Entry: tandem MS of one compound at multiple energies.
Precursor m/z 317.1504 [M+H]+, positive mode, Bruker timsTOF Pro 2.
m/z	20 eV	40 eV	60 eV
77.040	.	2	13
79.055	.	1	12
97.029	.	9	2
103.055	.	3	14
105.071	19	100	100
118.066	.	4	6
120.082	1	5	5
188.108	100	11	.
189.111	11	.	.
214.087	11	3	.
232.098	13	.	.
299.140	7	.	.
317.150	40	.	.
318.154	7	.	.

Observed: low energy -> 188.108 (C12H14NO+) base peak; high energy -> 105.071 (C8H9+) base peak.
Formula	C17H20N2O4
Smiles	O=C1CCCN1Cc1ccccc1CNC(=O)C1(C(=O)O)CC1
Name	1-[({2-[(2-oxopyrrolidin-1-yl)methyl]phenyl}methyl)carbamoyl]cyclopropane-1-carboxylic acid
